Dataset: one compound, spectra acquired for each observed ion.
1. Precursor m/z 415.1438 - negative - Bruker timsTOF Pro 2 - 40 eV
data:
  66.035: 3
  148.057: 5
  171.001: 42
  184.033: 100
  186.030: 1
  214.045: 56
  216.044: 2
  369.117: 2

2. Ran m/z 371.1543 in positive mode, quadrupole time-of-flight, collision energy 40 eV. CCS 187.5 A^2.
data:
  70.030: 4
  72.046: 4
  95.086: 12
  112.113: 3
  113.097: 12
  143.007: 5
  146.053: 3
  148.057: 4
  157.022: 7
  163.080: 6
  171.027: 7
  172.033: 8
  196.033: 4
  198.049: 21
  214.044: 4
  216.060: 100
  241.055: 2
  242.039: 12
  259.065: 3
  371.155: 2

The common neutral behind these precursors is 370.1456 from 415.1438 as [M+HCOO]-; 370.1470 from 371.1543 as [M+H]+.
Question: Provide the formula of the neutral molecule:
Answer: C18H24ClFN2O3
Question: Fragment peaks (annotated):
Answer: from the [M+H]+ precursor, 216.060 C10H12ClFNO+; 198.049 C10H10ClFN+; 172.033 C8H8ClFN+; 113.097 C7H13O+; 95.086 C7H11+
Question: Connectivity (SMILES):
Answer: CCC(NC(=O)N1CCOC(c2ccc(F)c(Cl)c2)C1)C1CCCO1
Question: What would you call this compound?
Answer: 2-(3-chloro-4-fluorophenyl)-N-[1-(oxolan-2-yl)propyl]morpholine-4-carboxamide
